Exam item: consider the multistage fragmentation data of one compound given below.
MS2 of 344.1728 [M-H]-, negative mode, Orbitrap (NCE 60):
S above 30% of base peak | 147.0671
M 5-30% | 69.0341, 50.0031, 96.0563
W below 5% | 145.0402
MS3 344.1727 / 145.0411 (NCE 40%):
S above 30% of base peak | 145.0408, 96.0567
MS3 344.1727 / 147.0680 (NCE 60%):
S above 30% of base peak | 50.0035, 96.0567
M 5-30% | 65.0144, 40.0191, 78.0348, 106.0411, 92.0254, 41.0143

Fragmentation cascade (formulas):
C17H22N5O3-, minus C10H15NO3 gives C7H7N4-
Question: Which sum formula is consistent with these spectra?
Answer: C17H23N5O3
Question: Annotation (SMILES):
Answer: Cc1cc2nccc(NC(=O)N3CC(C)OC4(CCOCC4)C3)n2n1
